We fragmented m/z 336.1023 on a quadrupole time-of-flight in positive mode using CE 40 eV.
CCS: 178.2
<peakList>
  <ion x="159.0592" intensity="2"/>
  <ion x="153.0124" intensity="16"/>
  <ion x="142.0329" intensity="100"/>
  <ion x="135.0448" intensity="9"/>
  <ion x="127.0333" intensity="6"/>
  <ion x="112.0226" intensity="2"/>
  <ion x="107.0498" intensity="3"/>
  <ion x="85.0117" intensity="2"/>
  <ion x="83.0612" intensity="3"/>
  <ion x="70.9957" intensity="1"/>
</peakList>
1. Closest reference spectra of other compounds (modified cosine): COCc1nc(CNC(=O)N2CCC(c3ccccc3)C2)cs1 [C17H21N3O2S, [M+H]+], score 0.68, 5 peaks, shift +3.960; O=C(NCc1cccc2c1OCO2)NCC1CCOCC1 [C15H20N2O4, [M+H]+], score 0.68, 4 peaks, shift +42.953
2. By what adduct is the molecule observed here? [M+H]+
3. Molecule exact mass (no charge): 335.0940
4. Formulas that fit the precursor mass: C15H23ClFNS2 (+1.7 ppm), C15H17N3O4S (+3.1 ppm), C13H19FNO6P (+4.8 ppm), C15H18ClN5S (-6.3 ppm); 79 CHNOPSFCl formulas within 10 ppm
5. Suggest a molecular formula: C15H17N3O4S
6. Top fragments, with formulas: 153.0124 C6H5N2OS+, 142.0329 C6H8NOS+, 135.0448 C8H7O2+, 127.0333 C5H7N2S+
7. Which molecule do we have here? 4-{[({[2-(methoxymethyl)-1,3-thiazol-4-yl]methyl}carbamoyl)amino]methyl}benzoic acid
8. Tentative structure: COCc1nc(CNC(=O)NCc2ccc(C(=O)O)cc2)cs1
